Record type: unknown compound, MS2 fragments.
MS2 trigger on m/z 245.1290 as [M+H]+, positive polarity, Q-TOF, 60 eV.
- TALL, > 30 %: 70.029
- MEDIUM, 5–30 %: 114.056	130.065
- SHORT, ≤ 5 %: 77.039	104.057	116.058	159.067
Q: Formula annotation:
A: C14H16N2O2
Q: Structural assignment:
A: C(#N)C(C)(C)C(=O)N1CCc2cc(OC)ccc21
